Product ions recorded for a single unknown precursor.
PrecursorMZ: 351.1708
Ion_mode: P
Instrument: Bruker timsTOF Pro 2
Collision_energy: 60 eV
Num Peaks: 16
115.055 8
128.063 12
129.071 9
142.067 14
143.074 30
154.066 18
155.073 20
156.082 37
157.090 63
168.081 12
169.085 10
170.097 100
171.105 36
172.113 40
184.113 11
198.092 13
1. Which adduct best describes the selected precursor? [M+H]+
2. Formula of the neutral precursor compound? C21H22N2O3
3. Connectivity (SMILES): CCc1nc2ccccc2c(C(=O)N2CCOC(c3ccco3)C2)c1C
